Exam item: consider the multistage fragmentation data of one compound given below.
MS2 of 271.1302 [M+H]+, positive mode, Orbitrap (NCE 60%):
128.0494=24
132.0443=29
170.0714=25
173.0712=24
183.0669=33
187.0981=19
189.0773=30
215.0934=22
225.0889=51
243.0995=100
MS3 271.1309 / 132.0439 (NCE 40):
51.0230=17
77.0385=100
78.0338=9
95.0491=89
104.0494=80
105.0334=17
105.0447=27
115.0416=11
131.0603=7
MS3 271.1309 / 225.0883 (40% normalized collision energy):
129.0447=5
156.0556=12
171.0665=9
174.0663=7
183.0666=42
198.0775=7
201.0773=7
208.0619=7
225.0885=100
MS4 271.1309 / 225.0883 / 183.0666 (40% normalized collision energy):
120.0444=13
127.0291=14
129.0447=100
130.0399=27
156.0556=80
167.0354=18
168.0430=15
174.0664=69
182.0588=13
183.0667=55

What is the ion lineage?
C13H15N6O+, minus C2H6O gives C11H9N6+, minus CH2N2 gives C10H7N4+
Best-fit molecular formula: C13H14N6O. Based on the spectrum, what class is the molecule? Pyridines and derivatives / Pyrazolylpyridines. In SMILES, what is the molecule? [nH]1nccc1-c1cc2c(C)nc(N)nc2n(CC)c1=O. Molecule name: voxtalisib.
